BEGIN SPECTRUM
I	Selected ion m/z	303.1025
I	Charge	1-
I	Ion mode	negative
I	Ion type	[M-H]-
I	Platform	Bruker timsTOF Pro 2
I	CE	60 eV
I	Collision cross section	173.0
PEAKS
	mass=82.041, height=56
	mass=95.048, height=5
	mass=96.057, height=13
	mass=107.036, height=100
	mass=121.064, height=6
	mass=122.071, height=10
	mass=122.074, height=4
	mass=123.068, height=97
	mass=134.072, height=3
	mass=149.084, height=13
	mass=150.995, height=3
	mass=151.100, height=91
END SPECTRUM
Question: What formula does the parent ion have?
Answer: C15H16ClN4O-
Question: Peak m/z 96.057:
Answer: C4H6N3-
Question: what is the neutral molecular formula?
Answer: C15H17ClN4O
Question: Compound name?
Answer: 2-(4-chlorophenyl)-1-[(2S)-2-(5-methyl-1H-1,2,4-triazol-3-yl)pyrrolidin-1-yl]ethan-1-one
Question: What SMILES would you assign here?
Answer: Cc1nc(C2CCCN2C(=O)Cc2ccc(Cl)cc2)n[nH]1
